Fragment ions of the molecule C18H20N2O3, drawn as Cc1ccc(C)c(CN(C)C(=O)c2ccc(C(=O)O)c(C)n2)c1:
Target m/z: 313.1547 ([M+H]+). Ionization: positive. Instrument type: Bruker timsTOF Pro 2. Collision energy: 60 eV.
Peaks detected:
[77.039] 12 "C6H5+"
[79.055] 6
[91.055] 70 "C7H7+"
[103.055] 15 "C8H7+"
[104.062] 17 "C8H8+"
[115.055] 9 "C9H7+"
[117.071] 20 "C9H9+"
[119.086] 100 "C9H11+"
